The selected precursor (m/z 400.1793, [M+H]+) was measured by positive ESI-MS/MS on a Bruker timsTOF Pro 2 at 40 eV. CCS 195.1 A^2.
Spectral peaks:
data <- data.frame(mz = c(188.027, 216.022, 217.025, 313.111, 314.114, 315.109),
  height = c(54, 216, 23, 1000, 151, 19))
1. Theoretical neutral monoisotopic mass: 399.1714
2. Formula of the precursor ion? C22H27ClN3O2+
3. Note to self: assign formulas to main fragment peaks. 313.111 C18H18ClN2O+; 216.022 C12H7ClNO+; 188.027 C11H7ClN+
4. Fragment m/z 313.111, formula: C18H18ClN2O+
5. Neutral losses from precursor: C4H9NO (morpholine) to 313.111
6. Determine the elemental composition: C22H26ClN3O2
7. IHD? 11
8. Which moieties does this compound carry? amide; tertiary amine; benzene ring; pyridine; piperidine; morpholine; aryl chloride
9. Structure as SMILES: O=C(c1cc(-c2ccccn2)ccc1Cl)N1CCCCC1CN1CCOCC1
